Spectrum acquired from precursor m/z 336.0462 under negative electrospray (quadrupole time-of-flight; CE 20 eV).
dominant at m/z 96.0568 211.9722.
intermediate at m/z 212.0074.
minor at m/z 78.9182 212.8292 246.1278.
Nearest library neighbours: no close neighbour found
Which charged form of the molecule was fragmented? [M-H]-
Empirical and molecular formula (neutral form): C13H16BrN5O
Interpreted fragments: 212.0074 C9H11BrN-; 211.9722 C8H7BrNO-; 96.0568 C4H6N3-
Q: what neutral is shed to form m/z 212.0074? C4H4N4O
What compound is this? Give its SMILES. CN(Cc1ncnn1C)C(C(N)=O)c1cccc(Br)c1
Which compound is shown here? 2-(3-bromophenyl)-2-{methyl[(1-methyl-1H-1,2,4-triazol-5-yl)methyl]amino}acetamide
